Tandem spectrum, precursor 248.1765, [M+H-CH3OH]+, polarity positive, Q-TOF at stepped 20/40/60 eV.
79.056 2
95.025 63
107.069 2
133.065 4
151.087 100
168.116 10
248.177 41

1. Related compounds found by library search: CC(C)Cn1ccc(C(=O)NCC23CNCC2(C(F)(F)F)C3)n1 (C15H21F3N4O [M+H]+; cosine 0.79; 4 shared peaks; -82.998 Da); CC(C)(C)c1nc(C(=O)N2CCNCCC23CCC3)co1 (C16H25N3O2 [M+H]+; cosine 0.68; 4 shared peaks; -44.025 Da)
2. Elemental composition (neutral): C15H25N3O2
3. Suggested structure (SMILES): COC1(C(C)NC(=O)c2cnn(CC(C)C)c2)CCC1
